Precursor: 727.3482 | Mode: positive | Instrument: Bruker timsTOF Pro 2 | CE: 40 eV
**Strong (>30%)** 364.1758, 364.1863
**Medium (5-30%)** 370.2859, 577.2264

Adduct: [2M+H]+
Neutral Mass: 363.1695
Formula: C20H21N5O2
Precursor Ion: C40H43N10O4+
Fragments: 364.1758 C20H22N5O2+
